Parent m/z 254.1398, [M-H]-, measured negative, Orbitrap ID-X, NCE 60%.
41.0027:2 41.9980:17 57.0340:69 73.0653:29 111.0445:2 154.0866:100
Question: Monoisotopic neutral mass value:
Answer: 255.1471
Question: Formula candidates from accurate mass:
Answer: C13H21NO4 (+0.1 ppm), C11H23F2NOS (+0.9 ppm), C8H22ClN5O2 (+3.4 ppm), C7H22N5O3P (+4.1 ppm), C10H22FNO5 (-4.4 ppm)
Question: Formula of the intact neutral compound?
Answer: C13H21NO4
Question: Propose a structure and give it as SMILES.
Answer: CC(C)(C)OC(=O)N1CC2CCCC2(C(=O)O)C1
